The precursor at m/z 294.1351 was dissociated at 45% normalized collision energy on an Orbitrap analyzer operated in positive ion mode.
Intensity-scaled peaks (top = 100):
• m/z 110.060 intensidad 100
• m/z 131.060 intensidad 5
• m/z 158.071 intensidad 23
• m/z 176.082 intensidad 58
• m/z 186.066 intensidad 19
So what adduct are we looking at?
[M+H]+
State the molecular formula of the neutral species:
C16H15N5O
Top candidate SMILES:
Cc1cc(NC(=O)c2cncc(-c3cnn(C)c3)c2)ccn1
